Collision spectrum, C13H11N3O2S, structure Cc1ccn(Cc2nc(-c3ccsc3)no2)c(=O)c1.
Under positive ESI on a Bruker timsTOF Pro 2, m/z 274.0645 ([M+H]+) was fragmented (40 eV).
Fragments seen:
77.040(3)  78.035(3)  92.051(26)  94.066(100)  122.061(48)  150.055(7)
